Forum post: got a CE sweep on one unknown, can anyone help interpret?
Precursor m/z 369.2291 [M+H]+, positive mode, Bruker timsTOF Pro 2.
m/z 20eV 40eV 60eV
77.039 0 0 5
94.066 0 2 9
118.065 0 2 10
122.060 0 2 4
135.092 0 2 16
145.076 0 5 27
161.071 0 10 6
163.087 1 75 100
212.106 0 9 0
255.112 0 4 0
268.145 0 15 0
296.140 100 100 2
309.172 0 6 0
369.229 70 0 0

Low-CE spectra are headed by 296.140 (C17H18N3O2+); high-CE spectra are headed by 163.087 (C9H11N2O+).
{"formula": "C21H28N4O2", "smiles": "Cc1ncc(C(=O)Nc2ccc(C)c(C(=O)N(C)C(C)C)c2)c(C(C)C)n1", "name": "2-methyl-N-{4-methyl-3-[methyl(propan-2-yl)carbamoyl]phenyl}-4-(propan-2-yl)pyrimidine-5-carboxamide"}
